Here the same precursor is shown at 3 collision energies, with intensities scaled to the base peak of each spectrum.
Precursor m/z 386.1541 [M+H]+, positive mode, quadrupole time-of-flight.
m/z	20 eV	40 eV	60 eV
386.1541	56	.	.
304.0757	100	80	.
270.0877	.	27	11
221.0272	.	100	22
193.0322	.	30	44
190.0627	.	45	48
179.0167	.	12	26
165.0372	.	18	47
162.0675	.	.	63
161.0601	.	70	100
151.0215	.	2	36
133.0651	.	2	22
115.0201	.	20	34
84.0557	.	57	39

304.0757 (C14H14N3O3S+) dominates at low energy and 161.0601 (C10H9O2+) at high energy.
{"formula": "C20H23N3O3S", "smiles": "Cc1c(O)ccc2c(CSc3nnc(C)n3C3CCCCC3)cc(=O)oc12"}
